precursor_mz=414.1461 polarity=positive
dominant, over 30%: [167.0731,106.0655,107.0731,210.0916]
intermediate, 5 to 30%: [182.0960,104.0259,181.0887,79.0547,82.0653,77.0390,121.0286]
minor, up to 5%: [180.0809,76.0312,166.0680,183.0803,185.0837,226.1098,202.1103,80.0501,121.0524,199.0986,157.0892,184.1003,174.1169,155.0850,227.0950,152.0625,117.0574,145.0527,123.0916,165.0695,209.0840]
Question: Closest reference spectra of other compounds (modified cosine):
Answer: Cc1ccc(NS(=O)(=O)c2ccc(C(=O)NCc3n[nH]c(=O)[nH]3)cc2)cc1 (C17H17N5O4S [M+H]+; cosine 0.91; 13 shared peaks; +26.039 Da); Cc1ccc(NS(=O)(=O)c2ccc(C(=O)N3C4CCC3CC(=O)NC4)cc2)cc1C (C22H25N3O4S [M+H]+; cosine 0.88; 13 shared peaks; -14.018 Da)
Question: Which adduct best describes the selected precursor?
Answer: [M+H]+
Question: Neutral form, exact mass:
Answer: 413.1409
Question: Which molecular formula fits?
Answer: C21H23N3O4S
Question: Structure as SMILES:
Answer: Cc1ccc(NS(=O)(=O)c2ccc(C(=O)N3C4CCC3CC(=O)NC4)cc2)cc1
Question: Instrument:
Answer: Bruker timsTOF Pro 2
Question: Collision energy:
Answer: 60 eV
Question: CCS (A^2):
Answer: 204.6
